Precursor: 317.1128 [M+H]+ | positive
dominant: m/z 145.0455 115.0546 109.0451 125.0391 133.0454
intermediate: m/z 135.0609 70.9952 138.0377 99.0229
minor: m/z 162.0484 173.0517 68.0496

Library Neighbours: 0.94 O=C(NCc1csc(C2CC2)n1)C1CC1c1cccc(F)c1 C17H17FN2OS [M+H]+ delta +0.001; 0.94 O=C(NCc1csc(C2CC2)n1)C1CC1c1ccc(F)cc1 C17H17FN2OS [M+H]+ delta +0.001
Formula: C17H17FN2OS
Precursor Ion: C17H18FN2OS+
Groups: amide, benzene ring, thiazole, aryl fluoride
Smiles: O=C(NCc1csc(C2CC2)n1)C1CC1c1ccccc1F
Instrument: Bruker timsTOF Pro 2
Collision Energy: 60 eV
Ccs: 175.6
